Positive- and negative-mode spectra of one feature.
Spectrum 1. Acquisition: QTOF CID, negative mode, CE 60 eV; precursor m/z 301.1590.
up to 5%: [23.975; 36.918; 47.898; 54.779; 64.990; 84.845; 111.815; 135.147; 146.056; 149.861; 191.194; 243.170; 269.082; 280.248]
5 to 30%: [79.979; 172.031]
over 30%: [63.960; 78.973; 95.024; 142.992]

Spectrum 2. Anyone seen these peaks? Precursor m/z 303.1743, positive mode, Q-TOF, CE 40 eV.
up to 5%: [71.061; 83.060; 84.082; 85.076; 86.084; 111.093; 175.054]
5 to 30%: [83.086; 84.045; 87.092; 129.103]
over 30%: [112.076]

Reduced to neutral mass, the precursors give 302.1663 from 301.1590 as [M-H]-, 302.1670 from 303.1743 as [M+H]+.
Question: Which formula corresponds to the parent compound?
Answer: C14H26N2O3S
Question: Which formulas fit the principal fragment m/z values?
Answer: from the [M+H]+ precursor, 129.103 C6H13N2O+; 112.076 C6H10NO+; 87.092 C4H11N2+; 84.045 C4H6NO+; 83.086 C6H11+
Question: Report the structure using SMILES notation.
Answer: CCN1CC(NS(=O)(=O)CCC2CCCCC2)CC1=O
Question: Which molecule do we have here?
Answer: 2-cyclohexyl-N-(1-ethyl-5-oxopyrrolidin-3-yl)ethane-1-sulfonamide
